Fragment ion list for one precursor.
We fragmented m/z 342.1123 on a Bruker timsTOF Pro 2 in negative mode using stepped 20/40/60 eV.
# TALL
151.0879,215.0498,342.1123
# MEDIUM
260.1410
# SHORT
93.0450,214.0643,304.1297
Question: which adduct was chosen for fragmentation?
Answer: [M-H]-
Question: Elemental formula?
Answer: C14H21N3O5S
Question: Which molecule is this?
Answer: rac-(2R,5R)-5-methyl-1-{[1-(oxan-4-yl)-1H-pyrazol-4-yl]sulfonyl}pyrrolidine-2-carboxylic acid
Question: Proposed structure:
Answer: CC1CCC(C(=O)O)N1S(=O)(=O)c1cnn(C2CCOCC2)c1
